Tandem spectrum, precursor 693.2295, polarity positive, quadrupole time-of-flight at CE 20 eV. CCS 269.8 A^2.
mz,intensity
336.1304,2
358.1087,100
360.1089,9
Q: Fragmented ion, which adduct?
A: [2M+Na]+
Q: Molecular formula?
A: C17H21NO4S
Q: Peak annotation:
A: 358.1087 C17H21NNaO4S+
